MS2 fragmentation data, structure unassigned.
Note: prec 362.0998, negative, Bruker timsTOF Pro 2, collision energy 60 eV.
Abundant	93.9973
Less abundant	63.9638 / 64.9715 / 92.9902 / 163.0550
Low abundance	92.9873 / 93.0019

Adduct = [M-H]-
Formula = C14H19F2N3O4S
Groups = sulfonamide; urea; benzene ring; pyrrolidine
Smiles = CNS(=O)(=O)C1CCN(C(=O)NCc2ccc(OC(F)F)cc2)C1
